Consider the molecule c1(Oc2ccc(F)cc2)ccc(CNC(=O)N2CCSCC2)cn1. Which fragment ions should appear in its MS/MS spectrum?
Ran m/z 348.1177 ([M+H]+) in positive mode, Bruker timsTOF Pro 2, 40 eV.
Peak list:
76.022 ... 4% C2H6NS+, 104.053 ... 10% C4H10NS+, 130.032 ... 2% C5H8NOS+, 133.040 ... 6% C7H5N2O+, 202.067 ... 14% C12H9FNO+, 245.073 ... 100% C13H10FN2O2+.
Collision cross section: 187.8
